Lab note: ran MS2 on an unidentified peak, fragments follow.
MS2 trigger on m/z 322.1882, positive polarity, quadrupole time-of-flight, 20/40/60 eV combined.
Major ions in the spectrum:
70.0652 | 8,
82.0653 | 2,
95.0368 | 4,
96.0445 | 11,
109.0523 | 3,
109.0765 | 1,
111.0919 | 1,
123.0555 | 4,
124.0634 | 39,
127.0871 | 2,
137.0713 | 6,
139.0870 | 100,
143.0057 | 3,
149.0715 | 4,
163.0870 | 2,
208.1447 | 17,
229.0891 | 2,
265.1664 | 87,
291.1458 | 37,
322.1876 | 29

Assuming [M+H]+, subtracting the adduct gives 322.1882 - 1.0073 = 321.1809 Da for the neutral.
Within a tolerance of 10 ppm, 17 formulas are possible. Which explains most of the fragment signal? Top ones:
C12H24FN5O4 -1.0 ppm, 89%
C15H23N5O3 +2.6 ppm, 100%
C13H25F2N5S +3.3 ppm, 94%
C10H24ClN9O +5.3 ppm, 94%
C9H24N9O2P +5.8 ppm, 97%
Rather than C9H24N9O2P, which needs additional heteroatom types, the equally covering C15H23N5O3 is selected (+2.6 ppm, RDBE 7).
Annotated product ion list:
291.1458 C14H19N4O3+, loss of methylamine (CH5N)
265.1664 C13H21N4O2+, loss of C2H3NO
208.1447 C11H18N3O+, loss of C4H6N2O2
139.0870 C7H11N2O+, loss of C8H13N3O2
137.0713 C7H9N2O+, loss of C8H15N3O2
96.0445 C5H6NO+, loss of C10H18N4O2
70.0652 C4H8N+, loss of C11H16N4O3; pyrrolinium (proline/pyrrolidine immonium)
Compound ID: 1-[2-(3-{[2-(dimethylamino)pyridin-3-yl]oxy}pyrrolidin-1-yl)-2-oxoethyl]-3-methylurea; molecular formula C15H23N5O3; SMILES C1C(Oc2cccnc2N(C)C)CCN1C(=O)CNC(=O)NC
